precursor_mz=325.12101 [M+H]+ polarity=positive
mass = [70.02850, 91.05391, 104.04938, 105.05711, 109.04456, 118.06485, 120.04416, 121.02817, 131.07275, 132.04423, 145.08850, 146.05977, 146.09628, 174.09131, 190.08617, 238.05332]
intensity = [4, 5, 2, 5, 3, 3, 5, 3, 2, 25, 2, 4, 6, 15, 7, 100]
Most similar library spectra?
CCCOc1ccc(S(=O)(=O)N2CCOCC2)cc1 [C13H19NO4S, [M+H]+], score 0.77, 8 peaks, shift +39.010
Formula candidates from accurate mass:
C15H20N2O4S (-2.0 ppm), C14H23F2O2PS (+4.0 ppm), C23H16O2 (-4.0 ppm); 30 CHNOPSFCl formulas within 5 ppm
What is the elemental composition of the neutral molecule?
C15H20N2O4S
Peak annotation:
238.05332 C11H12NO3S+, 174.09131 C11H12NO+, 132.04423 C8H6NO+
Predicted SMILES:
O=C(c1ccc(N2CCCCS2(=O)=O)cc1)N1CCOCC1
Instrument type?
Orbitrap ID-X
Energy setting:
NCE 60%
